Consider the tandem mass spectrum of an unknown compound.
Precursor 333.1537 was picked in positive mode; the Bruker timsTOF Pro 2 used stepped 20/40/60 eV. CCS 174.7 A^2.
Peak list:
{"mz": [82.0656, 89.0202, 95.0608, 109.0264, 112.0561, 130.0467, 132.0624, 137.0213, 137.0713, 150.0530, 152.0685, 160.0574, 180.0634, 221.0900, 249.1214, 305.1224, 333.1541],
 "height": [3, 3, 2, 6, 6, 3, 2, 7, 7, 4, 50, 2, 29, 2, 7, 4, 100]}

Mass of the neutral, [M+H]+ basis: 333.1537 - 1.0073 = 332.1464 Da
Formula: C14H19F3N4O2, +1.2 ppm, RDBE 6 (one of 51 candidates at 10 ppm).
So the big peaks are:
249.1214 C11H16F3N2O+, loss of C3H4N2O
180.0634 C7H9F3NO+, loss of C7H11N3O
152.0685 C6H9F3N+, loss of C8H11N3O2
137.0713 C7H9N2O+, loss of C7H11F3N2O
137.0213 C5H4F3O+, loss of C9H16N4O
112.0561 C6H7FN+, loss of C8H13F2N3O2
109.0264 C4H4F3+, loss of C10H16N4O2
For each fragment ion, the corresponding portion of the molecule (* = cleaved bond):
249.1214 *C1(NC(=O)C2CN(C)CC2C(F)(F)F)CCC1
180.0634 *C(=O)C1CN(C)CC1C(F)(F)F
152.0685 *C1CN(C)CC1C(F)(F)F
137.0713 *C1(c2noc(C)n2)CCC1
All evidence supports C14H19F3N4O2 with the connectivity Cc1nc(C2(NC(=O)C3CN(C)CC3C(F)(F)F)CCC2)no1.
